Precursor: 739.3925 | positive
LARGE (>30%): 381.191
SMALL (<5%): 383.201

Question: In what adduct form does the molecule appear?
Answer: [2M+Na]+
Question: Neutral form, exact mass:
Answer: 358.2005
Question: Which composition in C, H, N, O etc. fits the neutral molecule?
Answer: C19H26N4O3
Question: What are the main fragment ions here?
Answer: 381.191 C19H26N4NaO3+
Question: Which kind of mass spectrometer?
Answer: Bruker timsTOF Pro 2
Question: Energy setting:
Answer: 20 eV
Question: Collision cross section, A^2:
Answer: 265.8
